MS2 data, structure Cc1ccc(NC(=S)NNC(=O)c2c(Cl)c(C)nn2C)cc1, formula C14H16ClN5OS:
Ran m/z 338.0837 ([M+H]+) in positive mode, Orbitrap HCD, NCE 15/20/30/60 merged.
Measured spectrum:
BEGIN PEAKS
90.010:29;
91.054:71;
92.062:31;
108.081:33;
119.060:30;
123.026:53;
131.037:526;
150.037:118;
157.016:60;
189.054:1000;
231.010:74;
338.083:50
END PEAKS
